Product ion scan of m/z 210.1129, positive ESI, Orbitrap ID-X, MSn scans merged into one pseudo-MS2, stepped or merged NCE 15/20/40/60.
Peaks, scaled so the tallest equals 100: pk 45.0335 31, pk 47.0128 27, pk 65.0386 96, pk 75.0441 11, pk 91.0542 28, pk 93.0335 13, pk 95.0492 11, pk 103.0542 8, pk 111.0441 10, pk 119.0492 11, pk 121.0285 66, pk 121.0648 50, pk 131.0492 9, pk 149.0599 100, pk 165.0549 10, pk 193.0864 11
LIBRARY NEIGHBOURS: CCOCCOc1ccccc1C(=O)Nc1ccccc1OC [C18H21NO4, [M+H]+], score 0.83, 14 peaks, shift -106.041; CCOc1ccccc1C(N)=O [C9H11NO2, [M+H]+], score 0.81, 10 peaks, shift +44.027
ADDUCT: [M+H]+
NEUTRAL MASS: 209.1052
FORMULA: C11H15NO3
FRAGMENTS: 149.0599 C9H9O2+; 121.0648 C8H9O+; 121.0285 C7H5O2+; 65.0386 C5H5+; 45.0335 C2H5O+
SMILES: CCOCCOc1ccccc1C(N)=O
NAME: Etosalamide
